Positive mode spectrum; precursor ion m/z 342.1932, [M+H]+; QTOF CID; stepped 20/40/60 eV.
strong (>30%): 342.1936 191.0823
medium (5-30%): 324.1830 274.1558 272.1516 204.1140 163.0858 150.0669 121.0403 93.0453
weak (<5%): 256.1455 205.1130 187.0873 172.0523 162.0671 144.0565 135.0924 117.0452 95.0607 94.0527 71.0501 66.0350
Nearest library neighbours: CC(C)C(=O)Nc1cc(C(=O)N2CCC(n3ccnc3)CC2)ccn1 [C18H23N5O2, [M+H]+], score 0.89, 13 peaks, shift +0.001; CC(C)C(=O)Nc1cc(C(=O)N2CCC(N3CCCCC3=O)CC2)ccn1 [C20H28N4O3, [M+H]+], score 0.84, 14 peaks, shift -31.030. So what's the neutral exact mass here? 341.1852. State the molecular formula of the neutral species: C18H23N5O2. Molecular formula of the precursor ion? C18H24N5O2+. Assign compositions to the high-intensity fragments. 324.1830 C18H22N5O+, 274.1558 C15H20N3O2+, 272.1516 C14H18N5O+, 204.1140 C11H14N3O+, 191.0823 C10H11N2O2+, 163.0858 C9H11N2O+, 150.0669 C7H8N3O+, 121.0403 C6H5N2O+. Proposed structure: c1c(C(=O)N2CCC(n3cccn3)CC2)ccnc1NC(=O)C(C)C.
